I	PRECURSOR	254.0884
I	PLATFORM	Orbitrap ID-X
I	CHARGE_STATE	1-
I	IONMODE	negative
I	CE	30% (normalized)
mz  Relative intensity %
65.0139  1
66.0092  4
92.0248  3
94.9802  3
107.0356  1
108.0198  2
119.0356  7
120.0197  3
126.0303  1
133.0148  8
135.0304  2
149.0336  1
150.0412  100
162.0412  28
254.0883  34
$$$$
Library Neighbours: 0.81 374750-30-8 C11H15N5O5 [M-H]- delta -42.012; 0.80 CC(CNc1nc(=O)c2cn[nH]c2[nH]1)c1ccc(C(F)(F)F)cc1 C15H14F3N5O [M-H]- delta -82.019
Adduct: [M-H]-
Neutral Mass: 255.0968
Formula: C9H13N5O4
Fragments: 162.0412 C6H4N5O-; 150.0412 C5H4N5O-; 133.0148 C5HN4O-
Groups: alcohol; imidazole; pyrimidine
Smiles: Nc1nc(=O)c2ncn(COC(CO)CO)c2[nH]1
Name: Ganciclovir
Reported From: Homo sapiens, Acremonium persicinum
